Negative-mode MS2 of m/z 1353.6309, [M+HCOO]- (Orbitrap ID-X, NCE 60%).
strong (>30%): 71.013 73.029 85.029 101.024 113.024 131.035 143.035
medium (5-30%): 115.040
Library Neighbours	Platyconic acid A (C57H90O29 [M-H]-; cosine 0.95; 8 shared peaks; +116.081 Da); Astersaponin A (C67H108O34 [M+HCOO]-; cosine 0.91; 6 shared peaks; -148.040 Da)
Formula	C62H100O29
Precursor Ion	C63H101O31-
Np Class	Terpenoids / Triterpenoids
Smiles	CC1OC(OC2C(OC(=O)C34CCC(C)(C)CC3C3=CCC5C6(C)CCC(OC7OC(COC8OCC(O)C(O)C8O)C(O)C(O)C7O)C(C)(C)C6CCC5(C)C3(C)CC4O)OCC(O)C2O)C(O)C(O)C1OC1OCC(O)C(OC2OCC(O)C(O)C2O)C1O
Name	Astersaponin F
Reported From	Aster tataricus
